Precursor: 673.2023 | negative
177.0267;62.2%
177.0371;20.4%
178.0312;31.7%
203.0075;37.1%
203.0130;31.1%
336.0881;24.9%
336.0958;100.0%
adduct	[2M-H]-
neutral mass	337.1038
formula	C16H14F3N3O2
smiles	O=C(Nc1cc(C(F)(F)F)c[nH]c1=O)NC1CC1c1ccccc1
instrument	Bruker timsTOF Pro 2
collision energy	stepped 20/40/60 eV
ccs	254.3
